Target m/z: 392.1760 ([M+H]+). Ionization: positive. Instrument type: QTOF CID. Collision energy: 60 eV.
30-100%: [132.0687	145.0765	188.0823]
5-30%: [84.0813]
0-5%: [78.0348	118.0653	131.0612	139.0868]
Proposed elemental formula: C18H25N5O3S
Top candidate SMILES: O=C(NCCc1cn2ccccc2n1)N1CCCC(N2CCCS2(=O)=O)C1
